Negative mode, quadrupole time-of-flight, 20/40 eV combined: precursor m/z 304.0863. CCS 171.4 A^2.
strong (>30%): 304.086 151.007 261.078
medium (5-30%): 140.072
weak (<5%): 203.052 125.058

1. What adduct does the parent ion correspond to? [M-H]-
2. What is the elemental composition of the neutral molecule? C15H16ClN3O2
3. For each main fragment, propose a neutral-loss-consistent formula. 261.078 C14H14ClN2O-; 151.007 C7H4ClN2-; 140.072 C7H10NO2-
4. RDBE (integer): 9
5. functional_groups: amide; aniline nitrogen; nitrile; benzene ring; pyrrolidine; aryl chloride
6. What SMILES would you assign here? N#Cc1ccc(Cl)cc1N1CC2COCCC2(C(N)=O)C1
